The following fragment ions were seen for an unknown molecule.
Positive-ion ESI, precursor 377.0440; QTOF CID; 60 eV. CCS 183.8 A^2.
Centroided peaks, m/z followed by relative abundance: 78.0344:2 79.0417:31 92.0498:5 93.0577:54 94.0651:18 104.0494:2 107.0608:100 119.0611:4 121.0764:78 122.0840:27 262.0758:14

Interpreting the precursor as [M+H]+ gives M = 377.0440 - 1.0073, i.e. 376.0367 Da.
Of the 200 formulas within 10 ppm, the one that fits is C14H14F2N2O4S2 (+1.1 ppm, RDBE 8).
Fragment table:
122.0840 C7H10N2+, loss of C7H5F2O4S2
121.0764 C7H9N2+, loss of C7H6F2O4S2
107.0608 C6H7N2+, loss of C8H8F2O4S2
93.0577 C6H7N+, loss of C8H8F2NO4S2
79.0417 C5H5N+, loss of C9H10F2NO4S2
Interpreted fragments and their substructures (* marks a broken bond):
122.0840 *N(C)Cc1cccnc1
121.0764 *N(C)Cc1cccnc1
107.0608 *N(*)Cc1cccnc1
93.0577 *Cc1cccnc1
This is 4-difluoromethanesulfonyl-N-methyl-N-[(pyridin-3-yl)methyl]benzene-1-sulfonamide (C14H14F2N2O4S2): CN(Cc1cccnc1)S(=O)(=O)c1ccc(S(=O)(=O)C(F)F)cc1
